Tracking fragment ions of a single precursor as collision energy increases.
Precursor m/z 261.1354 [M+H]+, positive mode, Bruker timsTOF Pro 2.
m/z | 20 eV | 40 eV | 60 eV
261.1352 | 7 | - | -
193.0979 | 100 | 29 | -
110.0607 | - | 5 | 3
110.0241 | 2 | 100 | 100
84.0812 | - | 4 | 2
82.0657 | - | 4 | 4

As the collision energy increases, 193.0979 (C10H13N2O2+) gives way to 110.0241 (C5H4NO2+) as the dominant ion.
{"fragments": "193.0979 C10H13N2O2+, 110.0241 C5H4NO2+", "formula": "C13H16N4O2", "smiles": "Cc1cc(C(=O)N2CCCC2Cn2cccn2)no1", "name": "5-methyl-3-{2-[(1H-pyrazol-1-yl)methyl]pyrrolidine-1-carbonyl}-1,2-oxazole"}
